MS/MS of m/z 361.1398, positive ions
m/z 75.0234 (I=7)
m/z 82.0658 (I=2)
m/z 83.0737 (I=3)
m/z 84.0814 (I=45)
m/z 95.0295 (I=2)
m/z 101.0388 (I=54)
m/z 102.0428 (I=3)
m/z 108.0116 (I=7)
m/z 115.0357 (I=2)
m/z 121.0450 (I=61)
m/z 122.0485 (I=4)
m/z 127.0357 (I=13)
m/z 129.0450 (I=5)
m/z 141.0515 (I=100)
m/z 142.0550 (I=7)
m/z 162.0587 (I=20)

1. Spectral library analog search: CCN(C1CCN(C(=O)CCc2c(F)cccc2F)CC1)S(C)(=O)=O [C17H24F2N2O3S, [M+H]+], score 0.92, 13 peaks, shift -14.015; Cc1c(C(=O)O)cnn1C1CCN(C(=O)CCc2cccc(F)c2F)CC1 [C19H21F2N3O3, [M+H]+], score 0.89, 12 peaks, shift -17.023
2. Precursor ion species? [M+H]+
3. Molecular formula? C16H22F2N2O3S
4. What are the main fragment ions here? 162.0587 C6H12NO2S+; 141.0515 C8H7F2+; 127.0357 C7H5F2+; 121.0450 C8H6F+; 108.0116 C2H6NO2S+; 101.0388 C8H5+; 84.0814 C5H10N+; 75.0234 C6H3+
5. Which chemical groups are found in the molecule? amide; sulfonamide; benzene ring; piperidine; aryl fluoride
6. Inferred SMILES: CC(CC(=O)NC1CCCN(S(C)(=O)=O)C1)c1ccc(F)cc1F
7. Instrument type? Bruker timsTOF Pro 2
8. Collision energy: 60 eV
9. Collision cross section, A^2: 176.1
